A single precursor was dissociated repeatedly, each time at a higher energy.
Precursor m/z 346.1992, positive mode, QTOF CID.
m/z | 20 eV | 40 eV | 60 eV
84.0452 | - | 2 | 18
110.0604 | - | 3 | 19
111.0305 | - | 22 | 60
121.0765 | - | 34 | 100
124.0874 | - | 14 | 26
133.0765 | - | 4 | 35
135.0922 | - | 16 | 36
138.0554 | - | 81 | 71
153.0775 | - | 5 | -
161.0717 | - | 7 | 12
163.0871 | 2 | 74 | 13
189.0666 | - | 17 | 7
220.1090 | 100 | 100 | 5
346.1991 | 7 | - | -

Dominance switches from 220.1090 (C11H14N3O2+) to 121.0765 (C7H9N2+) across the collision energy range.
{"adduct": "[M+H]+", "fragments": "220.1090 C11H14N3O2+, 189.0666 C10H9N2O2+, 163.0871 C9H11N2O+, 161.0717 C9H9N2O+, 138.0554 C7H8NO2+, 135.0922 C8H11N2+, 133.0765 C8H9N2+, 124.0874 C6H10N3+", "formula": "C16H23N7O2", "smiles": "C1(c2nccn2C)C(C(=O)Nc2ncnn2C(C)C)CCC(=O)N1C"}
